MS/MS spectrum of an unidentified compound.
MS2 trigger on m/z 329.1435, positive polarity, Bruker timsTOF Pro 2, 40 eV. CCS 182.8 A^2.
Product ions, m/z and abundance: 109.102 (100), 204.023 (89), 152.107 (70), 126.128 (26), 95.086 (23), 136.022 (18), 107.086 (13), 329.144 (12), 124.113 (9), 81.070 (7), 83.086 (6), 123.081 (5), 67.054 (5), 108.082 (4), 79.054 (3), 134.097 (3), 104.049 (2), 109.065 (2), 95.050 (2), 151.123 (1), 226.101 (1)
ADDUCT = [M+H]+
PRECURSOR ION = C17H21N4OS+
FORMULA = C17H20N4OS
GROUPS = urea; benzene ring; pyrrolidine
SMILES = O=C(Nc1nc(-c2ccccc2)ns1)N1CC2CCCCC2C1
